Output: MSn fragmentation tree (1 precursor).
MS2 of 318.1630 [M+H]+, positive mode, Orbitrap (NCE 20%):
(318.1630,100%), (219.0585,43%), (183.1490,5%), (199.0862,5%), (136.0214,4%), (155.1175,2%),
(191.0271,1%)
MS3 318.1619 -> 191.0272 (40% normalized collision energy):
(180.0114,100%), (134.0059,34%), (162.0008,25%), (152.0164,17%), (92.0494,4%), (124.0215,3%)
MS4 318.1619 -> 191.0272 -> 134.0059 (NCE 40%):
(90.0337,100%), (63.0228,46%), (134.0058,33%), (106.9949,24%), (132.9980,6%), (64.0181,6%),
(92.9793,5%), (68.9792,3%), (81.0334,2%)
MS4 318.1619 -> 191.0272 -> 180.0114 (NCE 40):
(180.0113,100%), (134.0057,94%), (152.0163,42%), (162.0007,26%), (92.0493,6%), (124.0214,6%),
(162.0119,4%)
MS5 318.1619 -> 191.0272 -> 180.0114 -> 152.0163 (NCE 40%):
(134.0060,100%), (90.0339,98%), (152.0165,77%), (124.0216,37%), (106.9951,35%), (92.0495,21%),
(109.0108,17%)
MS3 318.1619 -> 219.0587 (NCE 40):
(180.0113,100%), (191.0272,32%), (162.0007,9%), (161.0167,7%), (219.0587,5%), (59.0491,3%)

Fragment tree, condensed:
C17H24N3OS+ -(C8H17N)-> C9H7N2OS+ -(C2H3NO)-> C7H4NS+
C17H24N3OS+ -(C6H13N)-> C11H11N2OS+
{"formula": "C17H23N3OS", "smiles": "O=C(NCCCNC1CCCCC1)c1nc2ccccc2s1"}
